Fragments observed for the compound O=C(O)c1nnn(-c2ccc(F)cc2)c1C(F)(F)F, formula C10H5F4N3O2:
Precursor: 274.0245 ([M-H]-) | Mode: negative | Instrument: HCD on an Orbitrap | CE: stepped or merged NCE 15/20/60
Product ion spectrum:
50.003:7 74.003:2 88.000:5 122.003:52 142.010:40 160.020:5 162.016:52 180.026:20 182.022:24 202.028:100 230.034:24
